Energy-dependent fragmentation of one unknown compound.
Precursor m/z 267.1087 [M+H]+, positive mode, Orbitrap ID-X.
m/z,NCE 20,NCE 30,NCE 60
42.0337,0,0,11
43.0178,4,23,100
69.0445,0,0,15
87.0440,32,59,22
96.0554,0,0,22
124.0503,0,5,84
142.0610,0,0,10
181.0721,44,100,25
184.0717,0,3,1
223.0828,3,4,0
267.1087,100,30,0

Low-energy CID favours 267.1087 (C11H15N4O4+), whereas high-energy CID favours 43.0178 (C2H3O+).
For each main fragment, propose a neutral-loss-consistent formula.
181.0721 C7H9N4O2+, 87.0440 C4H7O2+, 43.0178 C2H3O+
Assigned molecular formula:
C11H14N4O4
Assigned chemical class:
Imidazopyrimidines / Purines and purine derivatives
Annotated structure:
n1(C)c(=O)c2c(ncn2CC2OCCO2)n(C)c1=O
What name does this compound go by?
Doxofylline
